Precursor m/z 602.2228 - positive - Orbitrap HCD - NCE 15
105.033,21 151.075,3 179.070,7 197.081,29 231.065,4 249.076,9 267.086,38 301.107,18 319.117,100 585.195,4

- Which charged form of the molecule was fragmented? [M+NH4]+
- Provide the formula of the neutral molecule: C30H32O12
- MS2 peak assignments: 319.117 C17H19O6+; 267.086 C13H15O6+; 197.081 C10H13O4+
- Natural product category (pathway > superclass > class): Terpenoids > Monoterpenoids
- Which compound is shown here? Benzoylalbiflorin
- SMILES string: C1(O)C(COC(=O)c2ccccc2)OC(OC23CC4C(O)CC2(C)OC(=O)C43COC(=O)c2ccccc2)C(O)C1O
- In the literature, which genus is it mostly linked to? Paeonia
